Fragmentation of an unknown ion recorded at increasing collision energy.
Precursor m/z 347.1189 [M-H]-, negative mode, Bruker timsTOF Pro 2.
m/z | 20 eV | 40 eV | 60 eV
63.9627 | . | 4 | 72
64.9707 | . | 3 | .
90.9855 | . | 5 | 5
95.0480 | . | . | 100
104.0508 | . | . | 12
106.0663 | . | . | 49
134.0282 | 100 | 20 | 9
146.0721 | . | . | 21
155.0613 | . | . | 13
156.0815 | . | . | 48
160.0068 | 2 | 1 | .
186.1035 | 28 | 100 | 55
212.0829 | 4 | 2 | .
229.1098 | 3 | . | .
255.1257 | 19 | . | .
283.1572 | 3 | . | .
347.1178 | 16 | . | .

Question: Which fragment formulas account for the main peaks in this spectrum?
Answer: 255.1257 C14H15N4O-, 186.1035 C11H12N3-, 155.0613 C10H7N2-, 134.0282 C4H8NO2S-, 63.9627 O2S-
Question: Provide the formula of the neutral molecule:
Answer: C16H20N4O3S
Question: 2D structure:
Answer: Cc1ccc(-n2nc(NC(=O)N3CCS(=O)(=O)CC3)cc2C)cc1
Question: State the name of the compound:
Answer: N-[5-methyl-1-(4-methylphenyl)-1H-pyrazol-3-yl]-1,1-dioxo-1lambda6-thiomorpholine-4-carboxamide
